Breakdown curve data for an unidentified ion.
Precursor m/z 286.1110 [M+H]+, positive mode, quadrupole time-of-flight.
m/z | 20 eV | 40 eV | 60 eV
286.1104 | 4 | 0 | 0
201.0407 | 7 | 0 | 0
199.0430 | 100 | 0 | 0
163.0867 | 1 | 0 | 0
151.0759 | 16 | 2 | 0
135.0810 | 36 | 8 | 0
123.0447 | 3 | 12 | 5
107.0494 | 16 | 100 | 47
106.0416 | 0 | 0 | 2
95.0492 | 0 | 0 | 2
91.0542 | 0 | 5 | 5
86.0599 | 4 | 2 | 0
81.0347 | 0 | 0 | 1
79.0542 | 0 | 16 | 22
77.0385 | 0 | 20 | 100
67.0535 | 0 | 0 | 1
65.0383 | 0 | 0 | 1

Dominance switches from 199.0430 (C9H11O3S+) to 77.0385 (C6H5+) across the collision energy range.
FRAGMENTS: 199.0430 C9H11O3S+; 135.0810 C9H11O+; 107.0494 C7H7O+; 79.0542 C6H7+; 77.0385 C6H5+
FORMULA: C13H19NO4S
SMILES: CCOc1cc(C)ccc1S(=O)(=O)N1CCOCC1
